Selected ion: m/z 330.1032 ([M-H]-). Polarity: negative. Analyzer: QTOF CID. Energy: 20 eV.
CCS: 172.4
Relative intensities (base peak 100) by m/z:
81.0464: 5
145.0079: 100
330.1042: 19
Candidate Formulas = C15H17N5O2S (+0.5 ppm), C23H13N3 (-1.4 ppm), C14H22Cl2F3N (+7.1 ppm), C11H19F2NO8 (+7.9 ppm); 57 CHNOPSFCl formulas within 10 ppm
Formula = C15H17N5O2S
Precursor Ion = C15H16N5O2S-
Smiles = Cn1cc(S(=O)(=O)Nc2ccc3[nH]c(C4CCC4)nc3c2)cn1
